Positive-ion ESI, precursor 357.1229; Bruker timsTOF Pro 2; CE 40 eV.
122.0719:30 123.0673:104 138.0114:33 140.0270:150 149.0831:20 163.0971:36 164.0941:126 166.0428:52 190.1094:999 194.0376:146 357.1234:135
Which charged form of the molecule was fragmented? [M+H]+
Formulas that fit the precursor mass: C15H26Cl2O5 (-0.3 ppm), C17H17ClN6O (+1.1 ppm), C20H21O4P (-6.0 ppm); 103 CHNOPSFCl formulas within 10 ppm
Proposed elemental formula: C17H17ClN6O
In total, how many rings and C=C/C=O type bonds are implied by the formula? 12
Translate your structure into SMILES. c1c(Cl)cccc1N1CCC(Nc2cc(CC)nc3ncnn23)C1=O
